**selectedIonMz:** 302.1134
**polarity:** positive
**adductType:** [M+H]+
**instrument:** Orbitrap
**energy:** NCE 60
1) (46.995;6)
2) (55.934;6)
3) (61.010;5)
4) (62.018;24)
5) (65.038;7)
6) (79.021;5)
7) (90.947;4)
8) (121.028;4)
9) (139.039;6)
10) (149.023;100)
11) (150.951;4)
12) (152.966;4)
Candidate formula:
C15H15N3O4
Suggested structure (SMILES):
N(CCCn1ncccc1=O)C(=O)c1ccc2c(c1)OCO2
